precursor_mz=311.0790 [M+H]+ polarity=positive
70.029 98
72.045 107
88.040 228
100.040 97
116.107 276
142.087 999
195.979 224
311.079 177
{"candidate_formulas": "C11H17F2N2O2PS (+0.3 ppm), C12H17ClF2N2OS (-0.3 ppm), C10H13F3N4O2S (+1.9 ppm), C13H20Cl2O4 (-6.9 ppm); 68 CHNOPSFCl formulas within 10 ppm", "formula": "C10H13F3N4O2S", "fragments": "195.979 C4HF3N3OS+, 142.087 C7H12NO2+, 116.107 C6H14NO+, 88.040 C3H6NO2+, 72.045 C3H6NO+", "smiles": "CCC1COCCN1C(=O)Nc1nnc(C(F)(F)F)s1", "instrument": "Bruker timsTOF Pro 2", "collision_energy": "20 eV"}
